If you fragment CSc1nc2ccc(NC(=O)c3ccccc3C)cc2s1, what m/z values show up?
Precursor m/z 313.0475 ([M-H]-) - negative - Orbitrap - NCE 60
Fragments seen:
strong (>30%): 57.9751 206.9681
medium (5-30%): 254.0088 265.0424 297.0146
